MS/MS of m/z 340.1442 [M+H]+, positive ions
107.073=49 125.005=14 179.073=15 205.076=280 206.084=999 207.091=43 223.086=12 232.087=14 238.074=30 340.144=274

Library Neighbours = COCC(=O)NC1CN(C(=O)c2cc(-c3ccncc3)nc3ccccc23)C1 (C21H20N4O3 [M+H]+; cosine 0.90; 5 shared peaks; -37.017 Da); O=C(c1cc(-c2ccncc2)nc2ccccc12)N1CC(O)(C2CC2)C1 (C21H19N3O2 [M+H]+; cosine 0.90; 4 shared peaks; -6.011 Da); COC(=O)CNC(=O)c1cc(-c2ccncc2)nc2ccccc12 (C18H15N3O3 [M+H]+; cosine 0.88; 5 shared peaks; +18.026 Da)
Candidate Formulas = C22H17N3O (-0.7 ppm), C9H16F3N9O2 (-2.9 ppm), C12H23FN3O5P (+2.9 ppm), C11H19F6N3O2 (-3.6 ppm); 24 CHNOPSFCl formulas within 5 ppm
Formula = C22H17N3O
Fragments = 206.084 C14H10N2+; 205.076 C14H9N2+; 107.073 C7H9N+
Smiles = c1cc(C)cc(NC(=O)c2cc(-c3ccncc3)nc3ccccc23)c1
Instrument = Orbitrap ID-X
Collision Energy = 60% (normalized)
